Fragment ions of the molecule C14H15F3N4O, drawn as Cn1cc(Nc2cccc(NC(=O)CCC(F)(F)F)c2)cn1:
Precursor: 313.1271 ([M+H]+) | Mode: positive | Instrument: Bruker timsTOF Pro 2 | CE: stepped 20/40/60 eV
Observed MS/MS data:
mz <- c(131.0609, 133.0755, 145.0766, 146.0744, 147.0791, 148.0868, 158.0722, 172.0876, 173.0879, 188.1063, 298.1035, 313.1278)
intensity <- c(0.156, 0.059, 0.210, 0.104, 0.075, 0.077, 0.070, 0.277, 0.177, 0.070, 0.060, 1.000)
label <- c("C8H7N2+", "C8H9N2+", NA, NA, NA, NA, NA, NA, NA, NA, "C13H13F3N4O+", "C14H16F3N4O+")
CCS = 173.3
